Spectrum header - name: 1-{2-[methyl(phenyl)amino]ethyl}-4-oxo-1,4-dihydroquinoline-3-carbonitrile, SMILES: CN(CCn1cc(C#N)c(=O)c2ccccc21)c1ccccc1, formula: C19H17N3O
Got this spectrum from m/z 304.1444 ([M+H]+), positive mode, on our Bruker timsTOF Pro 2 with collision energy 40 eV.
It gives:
# +++ (>30%)
132.082 [C9H10N+],134.097 [C9H12N+]
# ++ (5-30%)
104.050 [C7H6N+],118.066 [C8H8N+],119.074 [C8H9N+]
# + (<5%)
77.040 [C6H5+],91.055 [C7H7+],106.066 [C7H8N+]
CCS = 165.0
